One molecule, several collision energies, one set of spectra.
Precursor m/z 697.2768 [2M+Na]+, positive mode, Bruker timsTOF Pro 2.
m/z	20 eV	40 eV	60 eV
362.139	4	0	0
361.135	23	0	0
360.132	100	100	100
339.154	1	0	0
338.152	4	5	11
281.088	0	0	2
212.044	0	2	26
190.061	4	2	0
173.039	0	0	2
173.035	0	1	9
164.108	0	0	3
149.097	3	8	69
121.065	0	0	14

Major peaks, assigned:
360.132 C19H19N3NaO3+, 212.044 C9H7N3NaO2+, 149.097 C10H13O+, 121.065 C8H9O+
Write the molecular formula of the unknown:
C19H19N3O3
Structure, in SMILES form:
CCC(NC(=O)c1cnc2ccccn2c1=O)c1ccc(OC)cc1
Chemical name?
N-[1-(4-methoxyphenyl)propyl]-4-oxo-4H-pyrido[1,2-a]pyrimidine-3-carboxamide
